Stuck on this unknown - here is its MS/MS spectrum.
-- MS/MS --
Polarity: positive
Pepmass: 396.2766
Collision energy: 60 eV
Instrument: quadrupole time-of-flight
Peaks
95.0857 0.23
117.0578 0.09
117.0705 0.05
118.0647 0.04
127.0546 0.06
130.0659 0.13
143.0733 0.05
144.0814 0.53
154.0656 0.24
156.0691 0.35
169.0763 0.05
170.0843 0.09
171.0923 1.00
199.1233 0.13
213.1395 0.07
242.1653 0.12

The [M+H]+ assignment implies a neutral mass of 396.2766 - 1.0073 = 395.2693 Da.
My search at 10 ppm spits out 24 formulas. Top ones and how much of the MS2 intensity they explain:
C20H34FN5O2 -0.8 ppm, 48%
C23H33N5O +2.1 ppm, 99%
C21H38N3O2P -2.1 ppm, 47%
Fragment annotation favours C23H33N5O, with a +2.1 ppm error and RDBE of 10.
Formulas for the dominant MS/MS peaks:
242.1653 C15H20N3+, loss of C8H14N2O
199.1233 C13H15N2+, loss of C10H19N3O
171.0923 C11H11N2+, loss of C12H23N3O
156.0691 C10H8N2+, loss of C13H26N3O
154.0656 C11H8N+, loss of C12H26N4O
130.0659 C9H8N+, loss of C14H26N4O
95.0857 C7H11+, loss of C16H23N5O
Fragment-to-structure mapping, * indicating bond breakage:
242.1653 *N1Cc2cnn(-c3ccccc3)c2CC(C)(C)C1
199.1233 *c1cnn(-c2ccccc2)c1CC(*)(C)C
171.0923 *Cc1cnn(-c2ccccc2)c1C*
95.0857 *CCC1CCC(*)C1
Identified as CC1(C)Cc2c(cnn2-c2ccccc2)CN(C(=O)NCCC2CCC(N)C2)C1 (molecular formula C23H33N5O).
